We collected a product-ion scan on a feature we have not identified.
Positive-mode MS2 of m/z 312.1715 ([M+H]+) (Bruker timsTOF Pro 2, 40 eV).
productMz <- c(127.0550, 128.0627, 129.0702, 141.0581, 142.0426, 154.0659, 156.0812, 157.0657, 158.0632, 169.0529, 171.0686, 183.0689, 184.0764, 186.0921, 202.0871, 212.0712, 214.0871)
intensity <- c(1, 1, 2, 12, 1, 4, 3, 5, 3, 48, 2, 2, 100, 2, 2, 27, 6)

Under [M+H]+, neutral M equals 312.1715 - 1.0073 = 311.1642 Da.
Only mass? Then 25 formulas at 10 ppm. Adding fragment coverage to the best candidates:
C18H21N3O2 +2.7 ppm, 98%
C10H25N5O4S +4.8 ppm, 95%
C13H22ClN7 +5.5 ppm, 89%
Fragment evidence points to C18H21N3O2; deviation +2.7 ppm, 10 rings plus double bonds.
Sub-formulas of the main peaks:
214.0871 C13H12NO2+, loss of C5H10N2
212.0712 C13H10NO2+, loss of C5H12N2
184.0764 C12H10NO+, loss of C6H12N2O
169.0529 C11H7NO+, loss of C7H15N2O
154.0659 C11H8N+, loss of C7H14N2O2
141.0581 C10H7N+, loss of C8H15N2O2
Each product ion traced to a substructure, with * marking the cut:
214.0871 *C(=O)c1cncc(-c2ccc(OC)cc2)c1
212.0712 *C(=O)c1cncc(-c2ccc(OC)cc2)c1
184.0764 *c1cncc(-c2ccc(OC)cc2)c1
169.0529 *Oc1ccc(-c2cncc(*)c2)cc1
Assigned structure COc1ccc(-c2cncc(C(=O)N3CCC(CN)C3)c2)cc1; molecular formula C18H21N3O2.
